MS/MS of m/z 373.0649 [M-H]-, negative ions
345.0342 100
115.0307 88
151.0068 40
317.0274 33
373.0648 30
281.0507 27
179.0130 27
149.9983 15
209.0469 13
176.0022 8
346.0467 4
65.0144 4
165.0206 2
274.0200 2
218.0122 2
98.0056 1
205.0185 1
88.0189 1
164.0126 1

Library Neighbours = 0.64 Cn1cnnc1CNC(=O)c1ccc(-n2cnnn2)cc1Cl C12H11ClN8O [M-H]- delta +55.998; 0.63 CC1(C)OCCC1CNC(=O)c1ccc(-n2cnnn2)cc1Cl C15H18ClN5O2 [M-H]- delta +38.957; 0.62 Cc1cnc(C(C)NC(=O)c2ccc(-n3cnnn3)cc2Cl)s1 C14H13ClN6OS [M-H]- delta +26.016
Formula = C16H15ClN6OS
Smiles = Cc1csc(C2(NC(=O)c3ccc(-n4cnnn4)cc3Cl)CCC2)n1
Instrument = Bruker timsTOF Pro 2
Collision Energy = 20/40/60 eV combined
Ccs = 190.8
